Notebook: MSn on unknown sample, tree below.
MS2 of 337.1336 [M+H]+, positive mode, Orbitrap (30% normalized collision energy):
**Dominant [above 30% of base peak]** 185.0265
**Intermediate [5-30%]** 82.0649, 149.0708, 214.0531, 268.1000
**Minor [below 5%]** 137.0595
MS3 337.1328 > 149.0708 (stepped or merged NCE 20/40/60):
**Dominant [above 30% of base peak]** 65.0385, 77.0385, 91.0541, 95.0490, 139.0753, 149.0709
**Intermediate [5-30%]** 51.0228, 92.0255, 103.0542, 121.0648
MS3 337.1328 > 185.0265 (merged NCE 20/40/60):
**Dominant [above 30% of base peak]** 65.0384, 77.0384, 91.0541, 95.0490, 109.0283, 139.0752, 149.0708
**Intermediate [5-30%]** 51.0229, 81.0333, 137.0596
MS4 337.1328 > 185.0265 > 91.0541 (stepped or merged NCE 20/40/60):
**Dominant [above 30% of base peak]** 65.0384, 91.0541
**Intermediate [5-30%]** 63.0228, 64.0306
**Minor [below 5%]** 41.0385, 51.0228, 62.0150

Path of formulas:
C15H21N4O3S+ -(C7H12N4)-> C8H9O3S+ -(CH2O3S)-> C7H7+
{"formula": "C15H20N4O3S", "smiles": "CCOc1ccc(S(=O)(=O)N2CCC(n3ccnn3)CC2)cc1"}
